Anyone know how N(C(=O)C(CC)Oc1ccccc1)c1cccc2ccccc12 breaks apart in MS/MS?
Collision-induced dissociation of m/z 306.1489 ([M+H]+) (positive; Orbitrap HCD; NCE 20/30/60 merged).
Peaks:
strong (>30%): 107.049 135.080 141.070 142.065 170.060 212.107
medium (5-30%): 95.049 115.054 144.081 169.101 184.112 306.147
